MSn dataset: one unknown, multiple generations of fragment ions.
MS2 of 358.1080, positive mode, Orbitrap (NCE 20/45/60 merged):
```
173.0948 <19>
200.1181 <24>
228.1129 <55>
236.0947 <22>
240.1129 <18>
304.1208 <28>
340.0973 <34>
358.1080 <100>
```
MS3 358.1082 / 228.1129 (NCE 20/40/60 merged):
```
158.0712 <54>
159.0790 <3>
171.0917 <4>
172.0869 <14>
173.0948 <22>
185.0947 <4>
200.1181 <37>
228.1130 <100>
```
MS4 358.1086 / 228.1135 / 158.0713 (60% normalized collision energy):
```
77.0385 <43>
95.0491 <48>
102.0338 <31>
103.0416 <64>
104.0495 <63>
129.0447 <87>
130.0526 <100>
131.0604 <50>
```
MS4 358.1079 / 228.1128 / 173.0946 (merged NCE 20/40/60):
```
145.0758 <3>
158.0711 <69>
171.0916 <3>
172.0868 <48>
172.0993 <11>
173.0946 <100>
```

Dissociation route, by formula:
C16H22Cl2N3O2+, minus C3H8Cl2O gives C13H14N3O+, minus C3H3O gives C10H11N3+
ADDUCT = [M+H]+
FORMULA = C16H21Cl2N3O2
CLASS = Organoheterocyclic compounds / Benzimidazoles
SMILES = Cn1c(CCCC(=O)O)nc2cc(N(CCCl)CCCl)ccc21
NAME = Bendamustine
